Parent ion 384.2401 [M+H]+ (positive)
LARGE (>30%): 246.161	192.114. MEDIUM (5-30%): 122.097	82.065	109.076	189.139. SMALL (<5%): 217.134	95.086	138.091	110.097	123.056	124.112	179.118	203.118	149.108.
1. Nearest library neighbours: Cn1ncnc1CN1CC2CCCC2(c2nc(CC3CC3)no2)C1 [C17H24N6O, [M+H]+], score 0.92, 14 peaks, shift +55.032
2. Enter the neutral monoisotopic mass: 383.2321
3. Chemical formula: C21H29N5O2
4. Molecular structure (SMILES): C1CCC(c2noc(CN3CC4CCCC4(c4nc(CC5CC5)no4)C3)n2)C1
5. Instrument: Bruker timsTOF Pro 2
6. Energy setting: 40 eV
7. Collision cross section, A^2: 197.4
